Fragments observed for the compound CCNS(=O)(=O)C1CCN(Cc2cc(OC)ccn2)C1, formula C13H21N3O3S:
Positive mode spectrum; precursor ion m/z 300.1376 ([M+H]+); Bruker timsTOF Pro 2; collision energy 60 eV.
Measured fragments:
80.050; 20 <C5H6N+> | 82.065; 45 <C5H8N+> | 91.055; 28 | 94.065; 25 <C6H8N+> | 110.060; 21 <C6H8NO+> | 122.061; 58 <C7H8NO+> | 123.068; 100 <C7H9NO+> | 131.050; 15
Ion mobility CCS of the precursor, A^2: 164.5
